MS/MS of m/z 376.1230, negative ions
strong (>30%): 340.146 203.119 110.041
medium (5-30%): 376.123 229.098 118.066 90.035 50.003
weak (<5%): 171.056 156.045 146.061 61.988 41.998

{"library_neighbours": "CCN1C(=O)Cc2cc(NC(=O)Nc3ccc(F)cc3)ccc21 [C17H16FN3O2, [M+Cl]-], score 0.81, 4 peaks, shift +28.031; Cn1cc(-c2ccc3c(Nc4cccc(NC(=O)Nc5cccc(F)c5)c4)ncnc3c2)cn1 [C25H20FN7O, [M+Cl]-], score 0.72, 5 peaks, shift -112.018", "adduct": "[M+Cl]-", "candidate_formulas": "C19H20FN3O2 (-1.0 ppm), C20H24NO2P (-2.5 ppm), C13H26Cl2FN5 (-3.9 ppm); 24 CHNOPSFCl formulas within 5 ppm", "formula": "C19H20FN3O2", "fragments": "340.146 C19H19FN3O2-, 229.098 C13H13N2O2-, 203.119 C12H15N2O-, 118.066 C8H8N-, 110.041 C6H5FN-", "neutral_losses": "ClH (hydrogen chloride) to 340.146", "smiles": "CCC(=O)N1CCc2ccc(NC(=O)Nc3ccccc3F)cc2C1", "instrument": "Orbitrap ID-X, MSn scans merged into one pseudo-MS2", "collision_energy": "stepped or merged NCE 15/20/40/60"}
